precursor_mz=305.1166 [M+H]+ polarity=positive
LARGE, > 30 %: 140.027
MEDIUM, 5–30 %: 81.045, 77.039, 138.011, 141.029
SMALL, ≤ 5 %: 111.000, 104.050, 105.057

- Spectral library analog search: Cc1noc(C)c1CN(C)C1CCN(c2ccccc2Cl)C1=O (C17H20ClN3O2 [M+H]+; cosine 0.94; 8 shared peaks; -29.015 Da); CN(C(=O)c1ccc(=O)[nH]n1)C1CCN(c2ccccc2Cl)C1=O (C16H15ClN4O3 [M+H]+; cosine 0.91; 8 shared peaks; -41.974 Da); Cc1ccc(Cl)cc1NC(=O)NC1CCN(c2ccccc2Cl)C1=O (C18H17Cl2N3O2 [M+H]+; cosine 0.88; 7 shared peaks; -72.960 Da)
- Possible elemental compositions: C15H17ClN4O (+0.8 ppm), C15H16F4O2 (+2.2 ppm), C9H19ClF2N4O3 (-6.7 ppm), C12H17FN2O6 (+7.4 ppm), C8H11F3N10 (-8.9 ppm); 53 CHNOPSFCl formulas within 10 ppm
- Formula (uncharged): C15H17ClN4O
- Which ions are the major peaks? 140.027 C7H7ClN+, 138.011 C7H5ClN+, 111.000 C6H4Cl+, 104.050 C7H6N+, 81.045 C4H5N2+, 77.039 C6H5+
- Signature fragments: 77.039 = phenyl
- In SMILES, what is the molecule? c1(CN(C)C2CCN(c3ccccc3Cl)C2=O)c[nH]cn1
- Instrument: Bruker timsTOF Pro 2
- Energy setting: 60 eV
- CCS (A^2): 169.9
